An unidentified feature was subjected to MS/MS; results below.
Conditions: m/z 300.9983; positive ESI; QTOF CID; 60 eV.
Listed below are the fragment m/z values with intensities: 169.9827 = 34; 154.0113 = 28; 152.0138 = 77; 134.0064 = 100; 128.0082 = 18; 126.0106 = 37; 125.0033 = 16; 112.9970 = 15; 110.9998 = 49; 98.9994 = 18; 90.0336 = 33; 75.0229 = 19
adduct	[M+H]+
neutral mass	299.9906
formula	C10H9ClN4OS2
smiles	NC(=O)CSc1nnc(Nc2ccccc2Cl)s1
